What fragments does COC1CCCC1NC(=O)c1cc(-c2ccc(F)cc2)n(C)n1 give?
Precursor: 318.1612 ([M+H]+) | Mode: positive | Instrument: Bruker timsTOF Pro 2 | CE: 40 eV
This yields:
mass/charge	rel_int	Annotation
134.0404	0.073
202.0785	0.027	C11H9FN3+
203.0624	1.000	C11H8FN2O+
